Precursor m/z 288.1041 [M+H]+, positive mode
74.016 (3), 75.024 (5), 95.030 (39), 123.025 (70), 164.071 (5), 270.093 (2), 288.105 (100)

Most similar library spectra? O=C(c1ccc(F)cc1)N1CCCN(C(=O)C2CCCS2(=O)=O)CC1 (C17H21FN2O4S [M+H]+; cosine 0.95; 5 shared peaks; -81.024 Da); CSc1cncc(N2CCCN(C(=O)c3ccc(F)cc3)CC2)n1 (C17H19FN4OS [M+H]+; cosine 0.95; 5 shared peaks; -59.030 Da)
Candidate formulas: C9H20ClFN3O2P (+0.9 ppm), C16H14FNO3 (+3.7 ppm), C9H22NO5PS (+4.2 ppm), C13H19Cl2N3 (+4.3 ppm), C12H13N7S (+5.3 ppm); 34 CHNOPSFCl formulas within 10 ppm
What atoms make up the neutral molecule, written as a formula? C16H14FNO3
Please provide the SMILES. O=C(Nc1ccc2c(c1)OCCCO2)c1ccc(F)cc1
Name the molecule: N-(3,4-dihydro-2H-1,5-benzodioxepin-7-yl)-4-fluorobenzamide
Which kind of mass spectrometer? Bruker timsTOF Pro 2
Which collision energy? stepped 20/40/60 eV
